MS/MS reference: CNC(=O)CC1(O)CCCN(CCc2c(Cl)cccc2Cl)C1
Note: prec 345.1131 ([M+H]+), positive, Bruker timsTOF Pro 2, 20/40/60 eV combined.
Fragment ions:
96.0809; 166 = C6H10N+ / 101.0385; 208 = C8H5+ / 102.0463; 349 = C8H6+ / 109.0887; 178 = C7H11N+ / 137.0156; 561 = C8H6Cl+ / 172.9923; 741 = C8H7Cl2+ / 202.0181; 96 = C9H10Cl2N+ / 268.0657; 953 = C14H16Cl2N+ / 327.1029; 534 = C16H21Cl2N2O+ / 345.1134; 1000 = C16H23Cl2N2O2+
CCS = 172.8
